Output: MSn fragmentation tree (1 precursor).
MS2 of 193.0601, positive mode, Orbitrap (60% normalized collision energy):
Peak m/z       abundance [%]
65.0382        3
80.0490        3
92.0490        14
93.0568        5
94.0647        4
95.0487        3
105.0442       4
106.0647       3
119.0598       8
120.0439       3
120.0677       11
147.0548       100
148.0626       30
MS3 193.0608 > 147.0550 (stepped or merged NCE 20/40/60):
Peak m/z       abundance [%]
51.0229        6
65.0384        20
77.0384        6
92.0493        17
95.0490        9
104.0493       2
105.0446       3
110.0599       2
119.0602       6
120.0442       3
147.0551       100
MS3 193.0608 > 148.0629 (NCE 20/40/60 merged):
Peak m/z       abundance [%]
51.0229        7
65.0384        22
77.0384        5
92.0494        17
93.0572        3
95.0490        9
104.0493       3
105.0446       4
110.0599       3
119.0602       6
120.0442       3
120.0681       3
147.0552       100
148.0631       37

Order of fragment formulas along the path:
C9H9N2O3+ -(CH2O2)-> C8H7N2O+
C9H9N2O3+ -(CHO2)-> C8H8N2O+
1. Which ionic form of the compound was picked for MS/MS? [M+H]+
2. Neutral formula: C9H8N2O3
3. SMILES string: O=C(O)Cc1ccc2[nH]c(=O)[nH]c2c1
